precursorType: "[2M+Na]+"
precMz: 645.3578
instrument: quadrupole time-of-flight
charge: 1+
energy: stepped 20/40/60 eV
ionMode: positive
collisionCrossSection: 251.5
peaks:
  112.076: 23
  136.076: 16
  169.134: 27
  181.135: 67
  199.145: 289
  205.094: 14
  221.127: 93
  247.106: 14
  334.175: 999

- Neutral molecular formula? C15H25N3O4
- What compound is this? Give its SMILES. N1(Cc2cc(COC)on2)CCCC(O)(CC(=O)N(C)C)C1
